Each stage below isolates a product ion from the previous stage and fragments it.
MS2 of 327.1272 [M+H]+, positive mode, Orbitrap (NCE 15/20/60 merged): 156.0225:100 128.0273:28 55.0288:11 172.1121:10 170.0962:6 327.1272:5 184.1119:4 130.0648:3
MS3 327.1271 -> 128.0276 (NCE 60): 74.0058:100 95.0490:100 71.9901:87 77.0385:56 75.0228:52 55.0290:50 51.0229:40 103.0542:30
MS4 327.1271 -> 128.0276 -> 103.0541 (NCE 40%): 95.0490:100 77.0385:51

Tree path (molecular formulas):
C17H19N4OS+ -(C13H13NO)-> C4H6N3S+
{"formula": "C17H18N4OS", "smiles": "Cn1cnnc1SCC(=O)n1c2c(c3ccccc31)CCCC2"}
